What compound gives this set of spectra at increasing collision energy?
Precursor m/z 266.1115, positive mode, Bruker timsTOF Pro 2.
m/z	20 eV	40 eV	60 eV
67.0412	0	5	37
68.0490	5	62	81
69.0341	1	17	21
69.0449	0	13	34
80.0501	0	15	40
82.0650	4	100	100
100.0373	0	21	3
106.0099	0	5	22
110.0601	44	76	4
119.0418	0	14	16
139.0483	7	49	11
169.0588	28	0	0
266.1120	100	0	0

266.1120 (C10H15F3N3O2+) rules the low-energy spectrum, and 82.0650 (C5H8N+) rules the high-energy one.
{"adduct": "[M+H]+", "formula": "C10H14F3N3O2", "smiles": "Cc1noc(C)c1CN(C)C(=O)NCC(F)(F)F"}
